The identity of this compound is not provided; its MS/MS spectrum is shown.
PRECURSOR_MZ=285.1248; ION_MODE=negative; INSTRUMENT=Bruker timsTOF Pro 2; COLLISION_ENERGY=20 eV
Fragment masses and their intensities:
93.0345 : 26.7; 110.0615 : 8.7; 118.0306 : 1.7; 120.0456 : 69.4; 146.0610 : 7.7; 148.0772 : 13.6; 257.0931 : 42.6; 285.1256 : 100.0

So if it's [M-H]-, the molecule itself is 285.1248 + 1.0073 = 286.1321 Da.
How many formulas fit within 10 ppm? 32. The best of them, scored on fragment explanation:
C16H18N2O3 +1.2 ppm, 100%
C9H18N8OS -1.2 ppm, 100%
C13H19FN2O4 -2.8 ppm, 100%
C11H19ClN6O +4.2 ppm, 100%
Candidate C16H18N2O3 preferred (+1.2 ppm, RDBE 9); candidates such as C9H18N8OS achieve the same coverage only with more heteroatom kinds.
With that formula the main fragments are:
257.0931 C14H13N2O3-, loss of ethylene (C2H4)
148.0772 C9H10NO-, loss of C7H7NO2
146.0610 C9H8NO-, loss of C7H9NO2
120.0456 C7H6NO-, loss of C9H11NO2
110.0615 C6H8NO-, loss of C10H9NO2
93.0345 C6H5O-, loss of C10H12N2O2
Compound: Cc1noc(C)c1CC(=O)NC1CCOc2ccccc21; Formula: C16H18N2O3
